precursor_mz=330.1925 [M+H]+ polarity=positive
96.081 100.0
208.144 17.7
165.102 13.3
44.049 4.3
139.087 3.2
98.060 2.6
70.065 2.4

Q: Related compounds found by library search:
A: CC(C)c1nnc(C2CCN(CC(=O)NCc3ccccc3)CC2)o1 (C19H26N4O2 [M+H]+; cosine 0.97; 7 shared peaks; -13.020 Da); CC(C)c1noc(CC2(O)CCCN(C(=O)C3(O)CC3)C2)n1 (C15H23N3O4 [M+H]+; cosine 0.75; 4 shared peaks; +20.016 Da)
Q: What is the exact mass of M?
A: 329.1852
Q: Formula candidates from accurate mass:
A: C17H23N5O2 (+0.1 ppm), C13H28FNO7 (+0.7 ppm), C11H29Cl2N7 (-2.8 ppm); 14 CHNOPSFCl formulas within 5 ppm
Q: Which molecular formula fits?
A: C17H23N5O2
Q: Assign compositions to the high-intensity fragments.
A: 208.144 C11H18N3O+; 165.102 C9H13N2O+; 139.087 C7H11N2O+; 96.081 C6H10N+; 44.049 C2H6N+
Q: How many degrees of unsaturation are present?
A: 9
Q: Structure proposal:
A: c1(C(C)C)nnc(C2CCN(CC(=O)Nc3cccnc3)CC2)o1
Q: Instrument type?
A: Orbitrap ID-X
Q: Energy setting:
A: 60% (normalized)
